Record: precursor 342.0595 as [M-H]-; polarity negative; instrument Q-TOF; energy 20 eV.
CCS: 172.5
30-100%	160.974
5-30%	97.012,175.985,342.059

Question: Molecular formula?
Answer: C13H17N3O4S2
Question: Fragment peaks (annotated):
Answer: 175.985 C5H6NO2S2-; 160.974 C5H5O2S2-; 97.012 C5H5S-
Question: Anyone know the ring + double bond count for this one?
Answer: 7
Question: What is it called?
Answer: 2-(3-methylthiophene-2-sulfonamido)-2-(1,3,5-trimethyl-1H-pyrazol-4-yl)acetic acid
Question: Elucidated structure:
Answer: Cc1ccsc1S(=O)(=O)NC(C(=O)O)c1c(C)nn(C)c1C
